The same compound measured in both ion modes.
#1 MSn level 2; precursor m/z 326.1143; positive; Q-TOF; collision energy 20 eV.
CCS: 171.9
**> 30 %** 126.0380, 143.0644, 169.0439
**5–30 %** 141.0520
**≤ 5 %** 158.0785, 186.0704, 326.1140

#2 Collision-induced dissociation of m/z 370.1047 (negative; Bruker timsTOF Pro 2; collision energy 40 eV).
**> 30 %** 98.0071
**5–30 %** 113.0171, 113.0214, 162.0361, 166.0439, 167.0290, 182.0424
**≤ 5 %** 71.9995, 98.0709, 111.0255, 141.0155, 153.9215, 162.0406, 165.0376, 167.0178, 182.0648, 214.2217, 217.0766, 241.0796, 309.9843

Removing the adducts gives 325.1070 from 326.1143 as [M+H]+, 325.1065 from 370.1047 as [M+HCOO]-.
FORMULA	C15H17F2N3OS
FRAGMENTS	from the [M+HCOO]- precursor, 182.0424 C9H6F2NO-; 167.0290 C7H7N2OS-; 166.0439 C7H8N3S-; 113.0214 C6H3F2-; 98.0071 C4H4NS-
SMILES	Cc1csc(C(C)NC(=O)NC(C)c2ccc(F)cc2F)n1
NAME	1-[1-(2,4-difluorophenyl)ethyl]-3-[1-(4-methyl-1,3-thiazol-2-yl)ethyl]urea
